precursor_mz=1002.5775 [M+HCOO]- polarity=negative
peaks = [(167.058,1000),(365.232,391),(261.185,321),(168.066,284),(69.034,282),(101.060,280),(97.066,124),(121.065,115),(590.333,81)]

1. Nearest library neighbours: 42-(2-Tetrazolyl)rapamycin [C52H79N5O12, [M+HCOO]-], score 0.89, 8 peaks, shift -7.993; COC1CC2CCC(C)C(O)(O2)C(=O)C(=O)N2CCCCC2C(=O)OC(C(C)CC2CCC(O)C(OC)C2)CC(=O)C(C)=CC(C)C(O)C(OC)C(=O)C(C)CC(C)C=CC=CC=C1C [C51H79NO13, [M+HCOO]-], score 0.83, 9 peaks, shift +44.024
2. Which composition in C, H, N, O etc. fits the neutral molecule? C53H83NO14
3. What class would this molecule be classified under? Phenylpropanoids and polyketides / Macrolide lactams
4. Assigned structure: COC1CC2CCC(C)C(O)(O2)C(=O)C(=O)N2CCCCC2C(=O)OC(C(C)CC2CCC(OCCO)C(OC)C2)CC(=O)C(C)C=C(C)C(O)C(OC)C(=O)C(C)CC(C)C=CC=CC=C1C
5. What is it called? 001, RAD
6. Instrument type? Orbitrap ID-X
7. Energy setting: merged NCE 15/20/60
